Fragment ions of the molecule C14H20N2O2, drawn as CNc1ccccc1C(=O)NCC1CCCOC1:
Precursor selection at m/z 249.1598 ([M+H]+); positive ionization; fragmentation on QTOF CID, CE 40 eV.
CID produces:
| m/z | intensidad |
| ---: | ---: |
| 77.0395 | 14 |
| 79.0550 | 9 |
| 91.0549 | 21 |
| 105.0341 | 3 |
| 106.0657 | 37 |
| 116.0500 | 38 |
| 132.0452 | 4 |
| 134.0605 | 100 |
CCS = 157.5
